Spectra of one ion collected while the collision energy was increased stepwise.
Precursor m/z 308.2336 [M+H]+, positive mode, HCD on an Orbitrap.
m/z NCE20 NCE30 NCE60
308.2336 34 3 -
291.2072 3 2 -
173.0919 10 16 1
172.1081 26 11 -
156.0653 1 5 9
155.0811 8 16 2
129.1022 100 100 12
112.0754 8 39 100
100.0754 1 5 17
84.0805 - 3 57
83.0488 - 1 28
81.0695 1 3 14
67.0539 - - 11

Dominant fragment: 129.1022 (C6H13N2O+) at low energy, 112.0754 (C6H10NO+) at high energy.
{"formula": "C17H29N3O2", "smiles": "C1CCCC2CC(NC(=O)N3CC(C)C(C(N)=O)C3)CCC12"}
